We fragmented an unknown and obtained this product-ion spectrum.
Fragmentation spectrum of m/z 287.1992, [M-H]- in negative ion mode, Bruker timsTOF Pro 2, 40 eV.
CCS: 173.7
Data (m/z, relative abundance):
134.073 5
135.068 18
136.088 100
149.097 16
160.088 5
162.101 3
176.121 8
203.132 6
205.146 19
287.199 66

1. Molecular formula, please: C15H24N6
2. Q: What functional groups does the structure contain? tertiary amine; piperidine; imidazole
3. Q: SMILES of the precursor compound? CC(C)c1nc(C2CCCCN2Cc2cncn2C)n[nH]1
